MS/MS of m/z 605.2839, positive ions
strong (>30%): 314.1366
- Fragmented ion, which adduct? [2M+Na]+
- Provide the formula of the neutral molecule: C16H21NO4
- Instrument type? Bruker timsTOF Pro 2
- CE: stepped 20/40/60 eV
- CCS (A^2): 247.7
